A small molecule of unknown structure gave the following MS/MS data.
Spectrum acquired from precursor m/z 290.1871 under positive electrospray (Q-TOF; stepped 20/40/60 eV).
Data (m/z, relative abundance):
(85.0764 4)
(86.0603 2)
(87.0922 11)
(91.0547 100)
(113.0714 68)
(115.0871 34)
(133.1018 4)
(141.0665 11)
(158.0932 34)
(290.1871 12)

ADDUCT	[M+H]+
FORMULA	C16H23N3O2
GROUPS	lactam; urea; benzene ring; piperazine
SMILES	CCC(Cc1ccccc1)NC(=O)N1CCN(C)C(=O)C1
